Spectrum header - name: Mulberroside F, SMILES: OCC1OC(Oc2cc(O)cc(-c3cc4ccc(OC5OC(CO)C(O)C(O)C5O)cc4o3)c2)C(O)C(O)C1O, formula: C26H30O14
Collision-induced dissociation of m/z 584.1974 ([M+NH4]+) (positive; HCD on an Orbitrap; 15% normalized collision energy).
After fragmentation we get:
405.1183(53) "C20H21O9+"
369.0974(2) "C20H17O7+"
325.1129(4)
243.0654(100) "C14H11O4+"
163.0601(7) "C6H11O5+"
145.0495(10) "C6H9O4+"
127.0386(2) "C6H7O3+"
85.0282(3) "C4H5O2+"
